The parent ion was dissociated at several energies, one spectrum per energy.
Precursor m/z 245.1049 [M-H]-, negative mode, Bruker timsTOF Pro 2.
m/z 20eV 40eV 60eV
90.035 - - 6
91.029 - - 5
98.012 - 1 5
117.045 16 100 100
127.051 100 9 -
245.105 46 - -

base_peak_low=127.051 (C5H7N2O2-); base_peak_high=117.045 (C7H5N2-)
Which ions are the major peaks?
127.051 C5H7N2O2-; 117.045 C7H5N2-
Provide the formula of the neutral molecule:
C12H14N4O2
Structure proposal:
CCC(NC(=O)c1cnc2ccccn12)C(N)=O
